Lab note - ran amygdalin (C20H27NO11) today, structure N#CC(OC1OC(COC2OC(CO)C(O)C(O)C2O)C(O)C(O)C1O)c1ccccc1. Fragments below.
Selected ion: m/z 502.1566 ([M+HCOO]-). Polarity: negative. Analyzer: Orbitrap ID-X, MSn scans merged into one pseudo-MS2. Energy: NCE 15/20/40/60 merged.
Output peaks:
456.1491 [1.00]
323.0970 [0.72]
59.0136 [0.71]
89.0242 [0.37]
71.0136 [0.31]
119.0348 [0.23]
101.0242 [0.19]
179.0557 [0.12]
